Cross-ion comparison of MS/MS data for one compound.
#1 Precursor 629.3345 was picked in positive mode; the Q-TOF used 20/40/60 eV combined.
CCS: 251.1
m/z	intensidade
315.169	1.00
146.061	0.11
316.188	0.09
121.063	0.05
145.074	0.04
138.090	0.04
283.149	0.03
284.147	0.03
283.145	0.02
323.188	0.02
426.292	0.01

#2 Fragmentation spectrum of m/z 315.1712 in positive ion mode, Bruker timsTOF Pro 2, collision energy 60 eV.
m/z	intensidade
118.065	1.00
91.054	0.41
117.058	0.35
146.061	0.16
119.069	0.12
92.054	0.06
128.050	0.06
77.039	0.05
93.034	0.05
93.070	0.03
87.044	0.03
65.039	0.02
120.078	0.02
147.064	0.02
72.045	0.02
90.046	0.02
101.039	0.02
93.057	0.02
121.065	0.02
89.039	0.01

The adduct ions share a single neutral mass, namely 314.1636 from 629.3345 as [2M+H]+; 314.1639 from 315.1712 as [M+H]+.
{"formula": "C18H22N2O3", "fragments": "from the [2M+H]+ precursor, 315.169 C18H23N2O3+, 146.061 C9H8NO+, 138.090 C8H12NO+", "smiles": "COC(=O)C1C2CCC(C2)C1NC(=O)C1CC1c1cccnc1"}
